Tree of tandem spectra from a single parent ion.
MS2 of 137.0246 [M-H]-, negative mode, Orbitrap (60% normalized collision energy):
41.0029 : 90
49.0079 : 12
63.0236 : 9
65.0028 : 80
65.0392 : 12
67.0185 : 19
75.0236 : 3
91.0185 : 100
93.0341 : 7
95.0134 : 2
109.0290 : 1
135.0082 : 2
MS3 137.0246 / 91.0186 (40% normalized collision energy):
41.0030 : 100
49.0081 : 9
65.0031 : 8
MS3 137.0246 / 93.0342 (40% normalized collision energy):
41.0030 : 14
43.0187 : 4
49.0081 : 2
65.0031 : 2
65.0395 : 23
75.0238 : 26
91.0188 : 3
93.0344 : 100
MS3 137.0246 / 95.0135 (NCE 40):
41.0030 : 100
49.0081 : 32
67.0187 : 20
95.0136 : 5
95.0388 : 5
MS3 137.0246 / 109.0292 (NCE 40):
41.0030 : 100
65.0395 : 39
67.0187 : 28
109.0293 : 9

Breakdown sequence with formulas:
C7H5O3-, minus CH2O2 gives C6H3O-
C7H5O3-, minus CO2 gives C6H5O-
C7H5O3-, minus C2H2O gives C5H3O2-
C7H5O3-, minus CO gives C6H5O2-
Formula	C7H6O3
Class	Carbonyl compounds
Np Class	Shikimates and Phenylpropanoids / Phenolic acids (C6-C1)
Smiles	c1(O)cc(O)ccc1C=O
Name	2,4-DIHYDROXYBENZALDEHYDE
Reported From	Morus macroura, Morus alba, Cassia grandis, Cassia fistula
